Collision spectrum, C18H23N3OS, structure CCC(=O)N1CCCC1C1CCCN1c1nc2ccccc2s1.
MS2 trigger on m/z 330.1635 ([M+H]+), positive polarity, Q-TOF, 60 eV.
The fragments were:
67.054, 3 (C5H7+); 70.065, 11 (C4H8N+); 77.039, 15 (C6H5+); 79.054, 25 (C6H7+); 82.065, 5 (C5H8N+); 83.073, 5 (C5H9N+); 91.054, 12 (C7H7+); 95.085, 4 (C7H11+); 96.081, 18 (C6H10N+); 105.070, 3 (C8H9+); 109.011, 21; 122.096, 3 (C8H12N+); 124.112, 25 (C8H14N+); 135.014, 9 (C7H5NS+); 136.022, 88 (C7H6NS+); 151.033, 11 (C7H7N2S+); 163.033, 100 (C8H7N2S+); 203.064, 6 (C11H11N2S+)
